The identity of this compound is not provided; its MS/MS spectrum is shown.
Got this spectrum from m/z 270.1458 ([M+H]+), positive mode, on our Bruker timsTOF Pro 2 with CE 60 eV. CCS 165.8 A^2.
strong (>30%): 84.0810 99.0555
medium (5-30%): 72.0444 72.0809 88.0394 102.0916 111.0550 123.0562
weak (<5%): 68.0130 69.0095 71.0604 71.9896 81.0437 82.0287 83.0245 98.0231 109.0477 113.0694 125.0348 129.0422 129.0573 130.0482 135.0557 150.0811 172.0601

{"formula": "C12H19N3O4", "name": "2-({2-[(5-methyl-1,2-oxazol-3-yl)carbamoyl]ethyl}amino)pentanoic acid", "smiles": "CCCC(NCCC(=O)Nc1cc(C)on1)C(=O)O"}
